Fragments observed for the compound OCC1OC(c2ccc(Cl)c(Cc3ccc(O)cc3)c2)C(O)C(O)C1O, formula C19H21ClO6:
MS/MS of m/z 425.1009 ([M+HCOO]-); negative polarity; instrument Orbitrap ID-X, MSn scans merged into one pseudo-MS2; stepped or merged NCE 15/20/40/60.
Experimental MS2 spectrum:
44.9977 8, 59.0138 10 <C2H3O2->, 231.0582 100 <C14H12ClO->, 259.0530 6 <C15H12ClO2->, 273.0686 7 <C16H14ClO2->, 289.0635 25 <C16H14ClO3->, 301.0634 25 <C17H14ClO3->, 379.0953 30 <C19H20ClO6->
